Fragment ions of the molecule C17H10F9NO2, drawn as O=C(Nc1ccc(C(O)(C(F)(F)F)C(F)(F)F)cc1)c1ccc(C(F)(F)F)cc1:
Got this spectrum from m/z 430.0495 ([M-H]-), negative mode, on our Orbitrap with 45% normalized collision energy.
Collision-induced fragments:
68.9952:7[CF3-] 145.0265:18[C7H4F3-] 214.0111:6 241.0083:4 264.0629:12 284.0138:9 360.0448:100 430.0480:27[C17H9F9NO2-]
